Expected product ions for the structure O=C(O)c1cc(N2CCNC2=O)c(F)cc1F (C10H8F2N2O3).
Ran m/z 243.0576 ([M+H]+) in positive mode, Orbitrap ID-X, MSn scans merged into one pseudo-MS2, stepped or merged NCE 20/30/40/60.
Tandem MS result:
m/z 127.035, 11 / 134.040, 9 / 140.031, 9 / 141.038, 38 / 170.041, 14 / 197.052, 23 / 225.047, 100 / 243.058, 10
